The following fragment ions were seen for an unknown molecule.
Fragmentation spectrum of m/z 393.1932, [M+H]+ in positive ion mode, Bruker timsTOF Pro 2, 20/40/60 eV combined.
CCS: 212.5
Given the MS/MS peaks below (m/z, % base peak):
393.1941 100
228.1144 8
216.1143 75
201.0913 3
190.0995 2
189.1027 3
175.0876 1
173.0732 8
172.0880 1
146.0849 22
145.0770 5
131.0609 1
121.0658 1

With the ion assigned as [M+H]+, the free molecule has mass 393.1932 - 1.0073 = 392.1859.
Even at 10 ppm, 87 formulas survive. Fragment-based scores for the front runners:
C19H25FN4O4 -0.2 ppm, 100%
C15H24N10OS +1.0 ppm, 100%
C20H29N2O4P -1.5 ppm, 99%
C22H24N4O3 +2.8 ppm, 100%
Tied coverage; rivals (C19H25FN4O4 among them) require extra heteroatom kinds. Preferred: C22H24N4O3, +2.8 ppm, RDBE 13.
Breaking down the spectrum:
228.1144 C13H14N3O+, loss of C9H11NO2
216.1143 C12H14N3O+, loss of C10H11NO2
173.0732 C10H9N2O+, loss of C12H16N2O2
146.0849 C9H10N2+, loss of C13H15N2O3
145.0770 C9H9N2+, loss of C13H16N2O3
Give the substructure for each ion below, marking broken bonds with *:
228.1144 *CCC(*)NC(=O)c1ccc2nc(C)n(C)c2c1
216.1143 *CC(*)NC(=O)c1ccc2nc(C)n(C)c2c1
173.0732 *C(=O)c1ccc2nc(C)n(C)c2c1
146.0849 *c1ccc2nc(C)n(C)c2c1
The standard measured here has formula C22H24N4O3 and structure COc1ccc(CN2CCC(NC(=O)c3ccc4nc(C)n(C)c4c3)C2=O)cc1.
